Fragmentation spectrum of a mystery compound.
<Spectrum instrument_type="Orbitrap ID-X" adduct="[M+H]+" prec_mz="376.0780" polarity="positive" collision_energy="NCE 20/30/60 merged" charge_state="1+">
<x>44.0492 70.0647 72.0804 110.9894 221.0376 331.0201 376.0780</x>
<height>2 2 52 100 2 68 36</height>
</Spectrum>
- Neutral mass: 375.0711
- Parent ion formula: C17H18N3O3S2+
- Assign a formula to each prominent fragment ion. 331.0201 C15H11N2O3S2+; 110.9894 C5H3OS+; 72.0804 C4H10N+
- Formula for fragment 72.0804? C4H10N+
- Losses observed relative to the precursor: C2H7N (dimethylamine or ethylamine) to 331.0201
- Give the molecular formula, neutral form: C17H17N3O3S2
- Unsaturation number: 11
- Moieties: amide; tertiary amine; benzene ring; thiophene; thiazole
- Resolved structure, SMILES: CN(C)CCN(C(=O)c1cccs1)c1nc2cc3c(cc2s1)OCO3
